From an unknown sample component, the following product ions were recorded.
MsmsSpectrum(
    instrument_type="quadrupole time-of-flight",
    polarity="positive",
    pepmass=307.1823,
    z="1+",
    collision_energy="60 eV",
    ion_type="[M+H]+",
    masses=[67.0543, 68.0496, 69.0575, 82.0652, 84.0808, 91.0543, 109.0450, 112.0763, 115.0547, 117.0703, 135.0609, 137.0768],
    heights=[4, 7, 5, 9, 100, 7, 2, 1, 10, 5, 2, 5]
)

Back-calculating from [M+H]+, 307.1823 - 1.0073 yields a neutral mass of 306.1750 Da.
Only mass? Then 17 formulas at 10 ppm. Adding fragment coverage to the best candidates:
C17H23FN2O2 +2.2 ppm, 100%
C17H26N2OS -5.1 ppm, 95%
C20H22N2O +5.9 ppm, 95%
A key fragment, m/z 137.0768, matches C9H10F+ derived from C17H23FN2O2 and has no counterpart in C20H22N2O.
Of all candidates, C17H23FN2O2 explains the product ions best (+2.2 ppm, RDBE 7).
Main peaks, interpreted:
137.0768 C9H10F+, loss of C8H14N2O2
115.0547 C9H7+, loss of C8H17FN2O2
91.0543 C7H7+, loss of C10H17FN2O2; benzyl/tropylium
84.0808 C5H10N+, loss of C12H14FNO2
82.0652 C5H8N+, loss of C12H16FNO2
69.0575 C4H7N+, loss of C13H17FNO2
68.0496 C4H6N+, loss of C13H18FNO2
Which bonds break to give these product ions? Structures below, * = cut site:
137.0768 *CCc1ccc(F)cc1C
115.0547 *CCc1ccc(*)cc1C
91.0543 *c1ccc(*)c(C)c1
84.0808 *N1CCC(*)(C)C1
Everything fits CC(=O)N1CCC(C)(C(=O)NCCc2ccc(F)cc2C)C1, a C17H23FN2O2 molecule.
Configuration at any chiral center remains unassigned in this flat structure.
